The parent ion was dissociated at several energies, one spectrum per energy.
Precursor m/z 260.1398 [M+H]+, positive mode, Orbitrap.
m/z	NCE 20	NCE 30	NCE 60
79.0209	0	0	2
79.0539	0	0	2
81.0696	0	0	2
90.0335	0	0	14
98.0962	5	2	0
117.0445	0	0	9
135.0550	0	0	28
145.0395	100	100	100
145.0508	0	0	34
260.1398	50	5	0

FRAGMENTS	145.0395 C8H5N2O+; 90.0335 C6H4N+
FORMULA	C14H17N3O2
NAME	methanone,[4-(hydroxymethyl)-1-piperidinyl]-1h-indazol-5-yl-
SMILES	O=C(c1ccc2[nH]ncc2c1)N1CCC(CO)CC1
